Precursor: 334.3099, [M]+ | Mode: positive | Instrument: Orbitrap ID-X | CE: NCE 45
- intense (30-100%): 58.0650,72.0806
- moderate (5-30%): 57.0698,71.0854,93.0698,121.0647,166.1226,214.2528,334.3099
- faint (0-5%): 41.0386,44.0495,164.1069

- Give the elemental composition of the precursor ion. C22H40NO+
- What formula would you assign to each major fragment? 166.1226 C10H16NO+, 121.0647 C8H9O+, 72.0806 C4H10N+, 58.0650 C3H8N+, 57.0698 C4H9+
- How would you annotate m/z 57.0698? C4H9+
- What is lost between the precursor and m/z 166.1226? C12H24
- Any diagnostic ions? 58.0650 = dimethyliminium, 57.0698 = butyl cation
- Formula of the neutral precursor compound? C22H40NO+
- So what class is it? Benzenoids / Phenol ethers
- Identify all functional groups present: quaternary ammonium, benzene ring, long alkyl chain
- State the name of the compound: Domiphen
- SMILES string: CCCCCCCCCCCC[N+](C)(C)CCOc1ccccc1
